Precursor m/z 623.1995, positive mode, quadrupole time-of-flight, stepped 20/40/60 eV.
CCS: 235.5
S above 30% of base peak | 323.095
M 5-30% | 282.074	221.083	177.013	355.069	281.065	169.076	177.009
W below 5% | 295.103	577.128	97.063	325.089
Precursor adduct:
[2M+Na]+
What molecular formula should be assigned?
C15H16N4OS
Putative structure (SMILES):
Cc1csc(CNC(=O)NC(C)c2ccc(C#N)cc2)n1
What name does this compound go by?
1-[1-(4-cyanophenyl)ethyl]-3-[(4-methyl-1,3-thiazol-2-yl)methyl]urea
